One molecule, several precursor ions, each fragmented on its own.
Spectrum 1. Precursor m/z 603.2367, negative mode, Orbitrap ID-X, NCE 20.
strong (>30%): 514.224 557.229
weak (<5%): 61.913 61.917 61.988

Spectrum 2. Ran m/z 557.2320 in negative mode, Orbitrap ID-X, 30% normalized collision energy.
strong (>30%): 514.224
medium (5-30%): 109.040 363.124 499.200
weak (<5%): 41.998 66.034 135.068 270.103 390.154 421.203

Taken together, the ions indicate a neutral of 558.2385 from 603.2367 as [M+HCOO]-; 558.2393 from 557.2320 as [M-H]-.
- Deduce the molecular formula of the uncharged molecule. C30H31FN6O4
- Interpreted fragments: from the [M+HCOO]- precursor, 557.229 C30H30FN6O4-
- Give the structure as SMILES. COc1c(C)cc(NC(=O)c2nn(Cc3ccc(F)cc3)c3c2CN(C(=O)c2ccc[nH]2)CC3(C)C(N)=O)cc1C
